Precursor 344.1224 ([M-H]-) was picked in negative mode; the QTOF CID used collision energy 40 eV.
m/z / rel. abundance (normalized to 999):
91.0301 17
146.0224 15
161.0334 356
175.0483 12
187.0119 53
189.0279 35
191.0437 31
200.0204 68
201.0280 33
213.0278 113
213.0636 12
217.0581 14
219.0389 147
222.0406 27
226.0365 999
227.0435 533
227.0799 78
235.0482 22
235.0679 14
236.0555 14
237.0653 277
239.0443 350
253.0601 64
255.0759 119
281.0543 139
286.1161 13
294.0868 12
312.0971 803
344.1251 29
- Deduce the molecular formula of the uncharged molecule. C15H18F3N3O3
- Structure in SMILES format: CNC(=O)C1CCCC1Nc1nc(C(F)(F)F)ccc1C(=O)OC
